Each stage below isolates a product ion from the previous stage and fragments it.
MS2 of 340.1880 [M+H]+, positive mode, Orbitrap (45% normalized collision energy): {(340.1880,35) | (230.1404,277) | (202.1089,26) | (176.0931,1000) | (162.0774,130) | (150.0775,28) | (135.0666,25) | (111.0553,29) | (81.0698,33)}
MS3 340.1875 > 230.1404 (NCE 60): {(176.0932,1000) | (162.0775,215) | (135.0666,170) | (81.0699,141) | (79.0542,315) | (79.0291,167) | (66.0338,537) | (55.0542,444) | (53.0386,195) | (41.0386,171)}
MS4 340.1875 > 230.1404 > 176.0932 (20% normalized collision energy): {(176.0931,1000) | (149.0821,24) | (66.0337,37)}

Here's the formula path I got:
C17H22N7O+ -(C5H6N2O)-> C12H16N5+ -(C4H6)-> C8H10N5+
FORMULA: C17H21N7O
SMILES: Cc1cnc(OCC2CCCN(c3ccc4nnc(C)n4n3)C2)nc1
